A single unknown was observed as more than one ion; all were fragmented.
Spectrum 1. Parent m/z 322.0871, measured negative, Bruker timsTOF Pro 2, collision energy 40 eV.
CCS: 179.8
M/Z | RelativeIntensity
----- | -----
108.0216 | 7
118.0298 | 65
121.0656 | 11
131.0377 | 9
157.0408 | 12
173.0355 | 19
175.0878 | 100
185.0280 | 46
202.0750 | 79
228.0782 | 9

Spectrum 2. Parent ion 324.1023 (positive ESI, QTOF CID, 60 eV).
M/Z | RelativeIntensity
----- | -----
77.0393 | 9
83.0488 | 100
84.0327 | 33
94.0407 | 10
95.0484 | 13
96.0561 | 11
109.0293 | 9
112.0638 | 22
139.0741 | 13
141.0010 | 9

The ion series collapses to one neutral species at 323.0944 from 322.0871 as [M-H]-, 323.0950 from 324.1023 as [M+H]+.
Question: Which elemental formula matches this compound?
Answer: C14H17N3O4S
Question: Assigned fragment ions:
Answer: from the [M+H]+ precursor, 141.0010 C6H5O2S+; 96.0561 C4H6N3+; 95.0484 C6H7O+; 94.0407 C4H4N3+; 77.0393 C6H5+
Question: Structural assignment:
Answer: CCOc1ccc(S(=O)(=O)Nc2cncn(CC)c2=O)cc1
